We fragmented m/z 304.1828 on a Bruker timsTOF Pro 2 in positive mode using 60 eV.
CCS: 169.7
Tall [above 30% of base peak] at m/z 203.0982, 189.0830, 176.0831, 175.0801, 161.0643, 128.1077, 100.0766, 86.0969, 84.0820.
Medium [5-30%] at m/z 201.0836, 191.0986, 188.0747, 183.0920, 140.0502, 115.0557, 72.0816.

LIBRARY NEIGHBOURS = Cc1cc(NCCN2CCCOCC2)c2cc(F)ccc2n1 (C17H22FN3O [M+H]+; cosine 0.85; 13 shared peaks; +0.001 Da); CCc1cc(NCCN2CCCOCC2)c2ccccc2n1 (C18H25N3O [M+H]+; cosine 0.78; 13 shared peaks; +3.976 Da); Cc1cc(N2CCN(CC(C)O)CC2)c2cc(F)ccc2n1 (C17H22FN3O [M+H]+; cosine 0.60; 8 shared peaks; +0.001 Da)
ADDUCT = [M+H]+
CANDIDATE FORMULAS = C9H24ClF2N7 (+1.8 ppm), C17H22FN3O (+2.7 ppm), C9H21N9O3 (-4.0 ppm), C12H25N5O2S (+8.7 ppm); 16 CHNOPSFCl formulas within 10 ppm
FORMULA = C17H22FN3O
FRAGMENTS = 189.0830 C11H10FN2+; 161.0643 C10H8FN+; 100.0766 C5H10NO+
RDBE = 8
SMILES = Cc1cc(NCCN2CCCOCC2)c2cccc(F)c2n1
